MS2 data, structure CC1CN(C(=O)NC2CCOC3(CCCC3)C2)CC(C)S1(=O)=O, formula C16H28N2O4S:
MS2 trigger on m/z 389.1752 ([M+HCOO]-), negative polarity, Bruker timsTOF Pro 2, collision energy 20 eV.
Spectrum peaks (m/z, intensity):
ABUNDANT (>30%): m/z 162.059 343.170
LESS ABUNDANT (5-30%): m/z 237.162
Ion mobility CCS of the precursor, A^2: 195.0
